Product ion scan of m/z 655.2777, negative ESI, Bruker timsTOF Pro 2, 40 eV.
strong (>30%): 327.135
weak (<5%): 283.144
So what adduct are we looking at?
[2M-H]-
Q: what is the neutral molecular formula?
C18H20N2O4
Major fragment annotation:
327.135 C18H19N2O4-
Assigned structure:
CN1C(=O)CCc2cc(C(=O)N3C4CCC3C(C(=O)O)C4)ccc21
